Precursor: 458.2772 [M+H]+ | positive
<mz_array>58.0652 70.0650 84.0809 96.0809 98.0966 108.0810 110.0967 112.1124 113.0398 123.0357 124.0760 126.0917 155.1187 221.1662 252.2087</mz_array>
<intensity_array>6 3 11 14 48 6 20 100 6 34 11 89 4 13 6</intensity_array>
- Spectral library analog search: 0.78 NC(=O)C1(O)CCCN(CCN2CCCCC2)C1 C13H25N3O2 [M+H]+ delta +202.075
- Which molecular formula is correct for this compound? C24H35N5O4
- Any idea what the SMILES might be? CCN1CCCC1CNC(=O)C1CCN(Cc2nc(-c3ccc(OC)c(OC)c3)no2)CC1
- Which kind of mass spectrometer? Orbitrap ID-X
- Which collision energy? NCE 60
